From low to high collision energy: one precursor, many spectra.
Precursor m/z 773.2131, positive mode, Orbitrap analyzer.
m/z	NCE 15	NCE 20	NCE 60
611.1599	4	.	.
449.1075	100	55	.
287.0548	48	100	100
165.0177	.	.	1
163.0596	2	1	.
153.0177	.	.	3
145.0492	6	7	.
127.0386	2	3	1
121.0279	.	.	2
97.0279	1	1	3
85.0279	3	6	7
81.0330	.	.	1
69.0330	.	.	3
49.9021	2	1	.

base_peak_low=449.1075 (C21H21O11+); base_peak_high=287.0548 (C15H11O6+)
{"adduct": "[M+H]+", "formula": "C33H40O21", "np_class": "Shikimates and Phenylpropanoids > Flavonoids", "smiles": "O=c1c(OC2OC(CO)C(O)C(O)C2OC2OC(CO)C(O)C(O)C2O)c(-c2ccc(O)cc2)oc2cc(OC3OC(CO)C(O)C(O)C3O)cc(O)c12", "name": "Kaempferol 3-sophoroside-7-glucoside", "reported_from": "Equisetum ramosissimum, Crocus sativus, Brassica napus, Equisetum hyemale and others"}
